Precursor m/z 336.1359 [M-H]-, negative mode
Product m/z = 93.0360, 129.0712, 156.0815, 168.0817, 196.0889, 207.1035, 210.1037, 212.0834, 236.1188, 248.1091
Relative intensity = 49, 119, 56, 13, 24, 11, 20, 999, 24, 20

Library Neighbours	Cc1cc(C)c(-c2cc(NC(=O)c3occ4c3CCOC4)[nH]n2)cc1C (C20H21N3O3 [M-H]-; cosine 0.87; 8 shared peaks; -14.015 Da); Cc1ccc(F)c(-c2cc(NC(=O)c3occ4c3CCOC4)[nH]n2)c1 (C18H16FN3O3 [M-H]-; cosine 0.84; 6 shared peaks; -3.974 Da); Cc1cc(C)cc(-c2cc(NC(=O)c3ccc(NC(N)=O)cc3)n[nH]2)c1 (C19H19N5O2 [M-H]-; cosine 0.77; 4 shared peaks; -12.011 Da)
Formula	C19H19N3O3
Precursor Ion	C19H18N3O3-
Smiles	Cc1cc(C)cc(-c2cc(NC(=O)c3occ4c3CCOC4)[nH]n2)c1
Instrument	Bruker timsTOF Pro 2
Collision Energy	60 eV
Ccs	192.8
